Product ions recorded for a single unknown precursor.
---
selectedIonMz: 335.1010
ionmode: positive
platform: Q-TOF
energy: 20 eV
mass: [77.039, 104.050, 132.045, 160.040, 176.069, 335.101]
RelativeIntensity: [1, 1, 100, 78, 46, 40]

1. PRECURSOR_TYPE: [M+H]+
2. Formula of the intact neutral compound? C17H13F3N2O2
3. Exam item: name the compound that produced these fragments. 2-(1,2-benzoxazol-3-yl)-N-(2,2-difluoroethyl)-N-(4-fluorophenyl)acetamide
4. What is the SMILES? O=C(Cc1noc2ccccc12)N(CC(F)F)c1ccc(F)cc1
